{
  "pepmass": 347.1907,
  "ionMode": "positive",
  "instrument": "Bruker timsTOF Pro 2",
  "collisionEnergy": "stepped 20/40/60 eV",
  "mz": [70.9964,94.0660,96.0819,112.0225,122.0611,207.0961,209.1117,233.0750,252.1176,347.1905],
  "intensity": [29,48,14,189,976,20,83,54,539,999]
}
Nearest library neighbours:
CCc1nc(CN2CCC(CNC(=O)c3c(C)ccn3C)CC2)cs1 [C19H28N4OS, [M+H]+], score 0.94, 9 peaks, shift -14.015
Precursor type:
[M+H]+
Which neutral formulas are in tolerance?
C18H26N4OS (+2.0 ppm), C13H26F4N4S (+5.8 ppm), C22H28ClF (-8.5 ppm); 39 CHNOPSFCl formulas within 10 ppm
Based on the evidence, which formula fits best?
C18H26N4OS
Which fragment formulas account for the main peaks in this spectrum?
252.1176 C12H18N3OS+, 233.0750 C12H13N2OS+, 209.1117 C11H17N2S+, 122.0611 C7H8NO+, 112.0225 C5H6NS+
Which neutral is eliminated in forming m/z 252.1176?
C6H9N
Enter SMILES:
Cc1nc(CN2CCC(CNC(=O)c3ccc(C)n3C)CC2)cs1
